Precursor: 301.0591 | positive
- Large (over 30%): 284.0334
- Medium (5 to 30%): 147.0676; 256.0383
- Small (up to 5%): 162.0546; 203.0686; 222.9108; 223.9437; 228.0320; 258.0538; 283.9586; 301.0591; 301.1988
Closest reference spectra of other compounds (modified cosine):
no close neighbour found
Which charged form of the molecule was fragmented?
[M+H]+
Based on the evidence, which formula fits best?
C10H12N4O5S
Which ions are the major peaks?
284.0334 C10H10N3O5S+, 256.0383 C9H10N3O4S+
Neutral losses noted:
H3N (ammonia) to 284.0334, CH3NO (formamide (or NH3 + CO)) to 256.0383
Rings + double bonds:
7
Top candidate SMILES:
CN1c2cc(O)c(N=NC(N)=O)cc2CC1S(=O)(=O)O
Structure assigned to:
Carbazochrome sulfonic acid
Instrument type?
Orbitrap ID-X
Energy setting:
NCE 15%
